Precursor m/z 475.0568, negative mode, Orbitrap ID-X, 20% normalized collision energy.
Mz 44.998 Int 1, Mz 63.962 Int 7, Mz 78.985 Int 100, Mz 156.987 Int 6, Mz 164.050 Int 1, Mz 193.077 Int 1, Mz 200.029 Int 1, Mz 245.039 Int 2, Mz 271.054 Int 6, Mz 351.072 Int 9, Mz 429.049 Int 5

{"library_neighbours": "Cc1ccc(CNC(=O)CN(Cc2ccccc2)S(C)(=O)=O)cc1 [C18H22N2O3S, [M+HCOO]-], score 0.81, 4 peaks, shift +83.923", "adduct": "[M+HCOO]-", "formula": "C18H20ClFN2O3S2", "name": "N-{2-[(3-chlorobenzyl)sulfanyl]ethyl}-2-[4-fluoro(methylsulfonyl)anilino]acetamide", "smiles": "CS(=O)(=O)N(CC(=O)NCCSCc1cccc(Cl)c1)c1ccc(F)cc1"}
